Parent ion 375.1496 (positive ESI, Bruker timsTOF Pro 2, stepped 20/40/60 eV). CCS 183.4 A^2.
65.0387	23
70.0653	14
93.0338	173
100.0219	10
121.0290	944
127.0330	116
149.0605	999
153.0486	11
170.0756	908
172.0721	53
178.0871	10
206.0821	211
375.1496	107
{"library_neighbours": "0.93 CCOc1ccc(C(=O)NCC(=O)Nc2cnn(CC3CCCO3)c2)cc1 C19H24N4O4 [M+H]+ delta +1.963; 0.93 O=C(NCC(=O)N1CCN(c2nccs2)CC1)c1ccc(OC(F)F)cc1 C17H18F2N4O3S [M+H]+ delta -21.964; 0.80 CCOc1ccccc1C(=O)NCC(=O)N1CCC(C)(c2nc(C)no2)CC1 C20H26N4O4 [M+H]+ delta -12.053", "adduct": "[M+H]+", "neutral_mass": "374.1413", "formula": "C18H22N4O3S", "precursor_ion": "C18H23N4O3S+", "fragments": "206.0821 C11H12NO3+; 170.0756 C7H12N3S+; 149.0605 C9H9O2+; 121.0290 C7H5O2+; 93.0338 C6H5O+", "smiles": "CCOc1ccc(C(=O)NCC(=O)N2CCN(c3nccs3)CC2)cc1"}
